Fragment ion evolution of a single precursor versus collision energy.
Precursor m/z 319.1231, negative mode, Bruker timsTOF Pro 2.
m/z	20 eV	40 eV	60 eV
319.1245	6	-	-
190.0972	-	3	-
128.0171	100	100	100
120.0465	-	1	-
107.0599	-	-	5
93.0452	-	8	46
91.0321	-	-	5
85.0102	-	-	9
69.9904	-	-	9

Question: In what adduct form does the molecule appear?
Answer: [M-H]-
Question: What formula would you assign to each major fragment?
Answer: 128.0171 C5H6NOS-, 93.0452 C5H5N2-
Question: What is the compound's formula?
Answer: C15H20N4O2S
Question: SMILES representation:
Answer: Cc1sc(=O)n(CCC(=O)NCCNc2ccccn2)c1C
